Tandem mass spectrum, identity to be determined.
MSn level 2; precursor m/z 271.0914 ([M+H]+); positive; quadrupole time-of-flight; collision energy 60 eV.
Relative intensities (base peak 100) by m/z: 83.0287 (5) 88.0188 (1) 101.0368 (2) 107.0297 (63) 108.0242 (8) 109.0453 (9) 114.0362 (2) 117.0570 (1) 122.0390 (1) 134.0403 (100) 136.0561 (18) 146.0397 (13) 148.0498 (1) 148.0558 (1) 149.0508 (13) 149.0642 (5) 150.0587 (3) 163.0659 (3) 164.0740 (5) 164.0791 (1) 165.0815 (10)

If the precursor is [M+H]+, then M = 271.0914 - 1.0073 = 270.0841 Da.
Formula: C12H15FN2O2S, +1.1 ppm, RDBE 6 (one of 28 candidates at 10 ppm).
Peak-by-peak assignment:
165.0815 C9H10FN2+, loss of C3H6O2S
149.0508 C8H6FN2+, loss of C4H10O2S
146.0397 C9H5FN+, loss of C3H11NO2S
136.0561 C8H7FN+, loss of C4H9NO2S
134.0403 C8H5FN+, loss of C4H11NO2S
109.0453 C7H6F+, loss of C5H10N2O2S; fluorobenzyl
107.0297 C7H4F+, loss of C5H12N2O2S
Formula C12H15FN2O2S - structure CCCS(=O)(=O)N(C)Cc1ccc(F)cc1C#N.
